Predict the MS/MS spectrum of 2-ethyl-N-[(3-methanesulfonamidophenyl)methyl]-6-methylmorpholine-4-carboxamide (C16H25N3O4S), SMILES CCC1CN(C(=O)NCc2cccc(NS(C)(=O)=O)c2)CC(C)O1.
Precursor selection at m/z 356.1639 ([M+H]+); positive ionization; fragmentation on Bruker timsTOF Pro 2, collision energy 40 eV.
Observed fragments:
70.066: 21, 76.076: 4, 78.047: 4, 83.086: 2, 88.077: 15, 105.058: 6, 106.065: 3, 112.113: 100, 121.076: 2, 130.123: 92, 184.044: 43
